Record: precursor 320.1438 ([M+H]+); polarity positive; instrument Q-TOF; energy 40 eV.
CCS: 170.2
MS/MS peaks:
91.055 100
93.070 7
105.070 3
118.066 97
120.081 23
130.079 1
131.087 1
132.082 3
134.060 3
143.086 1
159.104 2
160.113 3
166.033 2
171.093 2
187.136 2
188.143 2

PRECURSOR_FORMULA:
C16H22N3O2S+
Write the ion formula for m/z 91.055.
C7H7+
Proposed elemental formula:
C16H21N3O2S
Rings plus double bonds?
8
Does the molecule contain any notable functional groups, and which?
sulfonamide, benzene ring, pyrazole
What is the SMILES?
CC1(S(=O)(=O)NCc2ccc(Cn3cccn3)cc2)CCC1
